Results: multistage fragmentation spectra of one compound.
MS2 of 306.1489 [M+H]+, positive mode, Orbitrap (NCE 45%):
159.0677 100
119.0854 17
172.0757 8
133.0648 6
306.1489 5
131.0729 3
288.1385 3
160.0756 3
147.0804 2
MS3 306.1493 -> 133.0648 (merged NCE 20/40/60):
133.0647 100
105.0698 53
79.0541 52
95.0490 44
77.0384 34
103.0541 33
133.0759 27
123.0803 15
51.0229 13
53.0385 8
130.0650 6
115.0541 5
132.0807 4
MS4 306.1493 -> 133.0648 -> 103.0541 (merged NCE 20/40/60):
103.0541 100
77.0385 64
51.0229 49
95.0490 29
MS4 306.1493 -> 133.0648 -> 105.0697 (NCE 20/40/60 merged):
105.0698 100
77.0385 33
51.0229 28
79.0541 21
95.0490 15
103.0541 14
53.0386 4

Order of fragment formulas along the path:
C20H20NO2+ -(C11H11NO)-> C9H9O+ -(CH2O)-> C8H7+
C20H20NO2+ -(C11H11NO)-> C9H9O+ -(CO)-> C8H9+
1. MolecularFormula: C20H19NO2
2. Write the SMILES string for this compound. Cc1ccc2cccc(OCC(=O)c3ccc(C)c(C)c3)c2n1
